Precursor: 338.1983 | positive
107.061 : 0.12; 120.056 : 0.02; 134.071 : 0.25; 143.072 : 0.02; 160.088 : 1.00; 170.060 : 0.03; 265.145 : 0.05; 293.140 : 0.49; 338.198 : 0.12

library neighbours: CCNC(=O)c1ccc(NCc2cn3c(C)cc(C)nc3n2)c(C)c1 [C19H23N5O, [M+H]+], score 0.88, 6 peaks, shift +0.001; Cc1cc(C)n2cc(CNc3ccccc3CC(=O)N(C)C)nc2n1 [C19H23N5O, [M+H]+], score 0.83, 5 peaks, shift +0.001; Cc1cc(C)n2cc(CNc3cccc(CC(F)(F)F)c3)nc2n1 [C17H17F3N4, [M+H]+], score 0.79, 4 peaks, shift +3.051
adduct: [M+H]+
formula: C19H23N5O
rdbe: 11
smiles: Cc1cc(C)n2cc(CNc3ccc(C(=O)N(C)C)c(C)c3)nc2n1
instrument: Bruker timsTOF Pro 2
collision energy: 20/40/60 eV combined
ccs: 185.2
